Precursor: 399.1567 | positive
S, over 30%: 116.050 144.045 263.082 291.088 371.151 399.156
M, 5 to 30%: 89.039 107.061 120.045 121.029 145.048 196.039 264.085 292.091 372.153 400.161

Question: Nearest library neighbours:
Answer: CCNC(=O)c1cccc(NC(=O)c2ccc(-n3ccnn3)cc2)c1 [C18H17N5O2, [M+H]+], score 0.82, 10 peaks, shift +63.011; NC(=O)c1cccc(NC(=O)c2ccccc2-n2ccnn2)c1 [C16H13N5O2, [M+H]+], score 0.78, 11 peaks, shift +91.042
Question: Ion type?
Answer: [M+H]+
Question: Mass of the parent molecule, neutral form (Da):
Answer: 398.1491
Question: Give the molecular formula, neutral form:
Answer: C22H18N6O2
Question: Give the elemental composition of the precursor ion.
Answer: C22H19N6O2+
Question: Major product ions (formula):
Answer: 291.088 C16H11N4O2+; 120.045 C7H6NO+; 116.050 C8H6N+; 107.061 C6H7N2+; 89.039 C7H5+
Question: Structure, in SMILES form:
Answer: O=C(NCc1ccncc1)c1ccc(NC(=O)c2cccc(-n3ccnn3)c2)cc1
Question: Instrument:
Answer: Bruker timsTOF Pro 2
Question: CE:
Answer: 20/40/60 eV combined
Question: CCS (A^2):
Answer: 189.5
